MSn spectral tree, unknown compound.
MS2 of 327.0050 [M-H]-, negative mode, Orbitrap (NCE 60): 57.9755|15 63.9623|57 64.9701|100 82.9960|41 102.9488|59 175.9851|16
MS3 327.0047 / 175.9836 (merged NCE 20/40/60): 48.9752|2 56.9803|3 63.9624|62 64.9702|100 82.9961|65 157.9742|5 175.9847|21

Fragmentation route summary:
C11H11N4O2S3-, minus C6H5N3S gives C5H6NO2S2-
Identify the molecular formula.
C11H12N4O2S3
SMILES:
N(Cc1cccs1)S(=O)(=O)c1c(C)nc2sc(C)nn12
Compound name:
2,6-DIMETHYL-N-[(THIOPHEN-2-YL)METHYL]IMIDAZO[2,1-B][1,3,4]THIADIAZOLE-5-SULFONAMIDE
